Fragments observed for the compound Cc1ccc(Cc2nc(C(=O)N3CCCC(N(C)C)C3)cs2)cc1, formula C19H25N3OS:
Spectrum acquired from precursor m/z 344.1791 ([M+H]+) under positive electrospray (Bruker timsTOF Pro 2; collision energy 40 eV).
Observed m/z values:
abundant [>30%]: m/z 216.0482 [C12H10NOS+]
less abundant [5-30%]: m/z 299.1214 [C17H19N2OS+],105.0703 [C8H9+]
low abundance [<5%]: m/z 148.0349,188.0537 [C11H10NS+]
Collision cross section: 181.1
